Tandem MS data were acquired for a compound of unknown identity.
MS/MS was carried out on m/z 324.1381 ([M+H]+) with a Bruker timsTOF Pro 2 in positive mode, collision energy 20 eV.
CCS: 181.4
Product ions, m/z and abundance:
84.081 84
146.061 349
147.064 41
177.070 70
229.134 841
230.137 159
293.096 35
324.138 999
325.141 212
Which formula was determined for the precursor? C15H22N3O3S+
Formula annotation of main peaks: 293.096 C14H17N2O3S+; 229.134 C14H17N2O+; 146.061 C9H8NO+; 84.081 C5H10N+
Formula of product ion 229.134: C14H17N2O+
Molecular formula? C15H21N3O3S
Functional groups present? methoxy, tertiary amine, nitrile, sulfonamide, benzene ring, piperidine
Elucidated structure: CNS(=O)(=O)C1CCCN(Cc2ccc(C#N)c(OC)c2)C1
